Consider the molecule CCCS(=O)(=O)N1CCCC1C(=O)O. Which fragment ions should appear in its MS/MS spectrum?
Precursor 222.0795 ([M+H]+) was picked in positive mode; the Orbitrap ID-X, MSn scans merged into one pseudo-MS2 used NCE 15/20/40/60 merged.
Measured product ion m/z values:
up to 5%: 112.1120. 5 to 30%: 43.0542 [C3H7+],41.0386 [C3H5+]. over 30%: 70.0650 [C4H8N+],176.0740 [C7H14NO2S+].
